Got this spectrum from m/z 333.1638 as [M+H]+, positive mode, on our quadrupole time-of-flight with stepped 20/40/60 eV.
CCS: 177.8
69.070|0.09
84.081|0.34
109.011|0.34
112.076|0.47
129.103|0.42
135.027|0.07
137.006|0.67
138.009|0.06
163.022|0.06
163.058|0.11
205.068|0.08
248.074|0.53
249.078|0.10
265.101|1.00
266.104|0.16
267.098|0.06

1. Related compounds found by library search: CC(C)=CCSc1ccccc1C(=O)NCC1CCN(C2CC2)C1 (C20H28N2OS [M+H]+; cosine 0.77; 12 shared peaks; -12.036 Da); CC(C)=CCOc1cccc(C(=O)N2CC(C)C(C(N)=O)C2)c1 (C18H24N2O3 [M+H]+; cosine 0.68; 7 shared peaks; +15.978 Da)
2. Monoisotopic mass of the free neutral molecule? 332.1558
3. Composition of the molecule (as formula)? C18H24N2O2S
4. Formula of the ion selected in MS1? C18H25N2O2S+
5. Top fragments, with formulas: 265.101 C13H17N2O2S+, 248.074 C13H14NO2S+, 163.058 C10H11S+, 137.006 C7H5OS+, 129.103 C6H13N2O+, 112.076 C6H10NO+, 109.011 C6H5S+, 84.081 C5H10N+
6. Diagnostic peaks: 84.081 = tetrahydropyridinium (piperidine type); 69.070 = prenyl cation
7. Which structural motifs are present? amide, thioether, benzene ring, piperidine, prenyl
8. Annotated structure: CC(C)=CCSc1ccccc1C(=O)N1CCCC(C(N)=O)C1
